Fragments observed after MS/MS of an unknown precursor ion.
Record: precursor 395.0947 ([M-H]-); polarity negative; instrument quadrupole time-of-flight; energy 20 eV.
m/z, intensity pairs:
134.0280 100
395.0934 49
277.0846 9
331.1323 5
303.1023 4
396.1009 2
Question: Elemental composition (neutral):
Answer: C17H21ClN4O3S
Question: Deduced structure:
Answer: O=C(Nc1cnn(-c2ccccc2Cl)c1C(C)C)N1CCS(=O)(=O)CC1
